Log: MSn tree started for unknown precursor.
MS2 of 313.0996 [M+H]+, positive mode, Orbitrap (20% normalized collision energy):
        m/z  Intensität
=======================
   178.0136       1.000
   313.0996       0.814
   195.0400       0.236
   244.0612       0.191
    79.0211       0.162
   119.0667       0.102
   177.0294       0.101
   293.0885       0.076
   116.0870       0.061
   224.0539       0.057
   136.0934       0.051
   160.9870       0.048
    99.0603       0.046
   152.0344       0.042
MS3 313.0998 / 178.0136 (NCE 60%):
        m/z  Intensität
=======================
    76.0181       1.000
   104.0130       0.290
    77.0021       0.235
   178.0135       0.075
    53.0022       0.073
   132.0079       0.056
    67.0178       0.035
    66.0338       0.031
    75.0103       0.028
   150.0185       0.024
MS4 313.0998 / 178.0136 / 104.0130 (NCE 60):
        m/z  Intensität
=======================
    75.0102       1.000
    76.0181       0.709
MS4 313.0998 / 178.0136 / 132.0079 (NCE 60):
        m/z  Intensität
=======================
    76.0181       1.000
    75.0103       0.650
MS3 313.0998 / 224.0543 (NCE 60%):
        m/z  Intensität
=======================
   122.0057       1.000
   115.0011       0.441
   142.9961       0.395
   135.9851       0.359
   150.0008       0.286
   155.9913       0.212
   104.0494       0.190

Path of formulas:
C14H15F2N2O4+, minus C6H11F2N gives C8H4NO4+, minus C2H2O3 gives C6H2NO+
C14H15F2N2O4+, minus C6H11F2N gives C8H4NO4+, minus CH2O2 gives C7H2NO2+
Q: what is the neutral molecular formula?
C14H14F2N2O4
Annotated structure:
FC(F)C(C)(CC=C)NC(=O)c1cc2occ(C(=O)O)c2[nH]1
